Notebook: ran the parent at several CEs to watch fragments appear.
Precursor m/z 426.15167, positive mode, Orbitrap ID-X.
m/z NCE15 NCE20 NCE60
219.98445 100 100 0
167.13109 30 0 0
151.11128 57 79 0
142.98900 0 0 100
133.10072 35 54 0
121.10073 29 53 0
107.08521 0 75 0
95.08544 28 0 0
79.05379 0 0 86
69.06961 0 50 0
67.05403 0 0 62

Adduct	[M+H]+
Formula	C21H28ClNO4S
Smiles	C1(COc2ccc(Cl)cc2S(=O)(=O)N2CC3(CCOCC3)C2C2CC2)CCC1
